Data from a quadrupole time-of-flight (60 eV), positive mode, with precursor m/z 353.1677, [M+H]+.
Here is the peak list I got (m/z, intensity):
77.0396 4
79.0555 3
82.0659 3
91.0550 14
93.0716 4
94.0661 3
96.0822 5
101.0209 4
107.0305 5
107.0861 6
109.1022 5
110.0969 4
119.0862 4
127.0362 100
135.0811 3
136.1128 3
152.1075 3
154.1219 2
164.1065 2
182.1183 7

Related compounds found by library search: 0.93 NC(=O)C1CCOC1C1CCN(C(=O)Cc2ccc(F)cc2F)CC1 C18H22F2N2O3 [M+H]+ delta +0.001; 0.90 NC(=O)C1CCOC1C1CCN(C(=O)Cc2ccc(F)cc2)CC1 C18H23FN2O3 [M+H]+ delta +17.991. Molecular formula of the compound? C18H22F2N2O3. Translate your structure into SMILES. NC(=O)C1CCOC1C1CCN(C(=O)Cc2cccc(F)c2F)CC1.
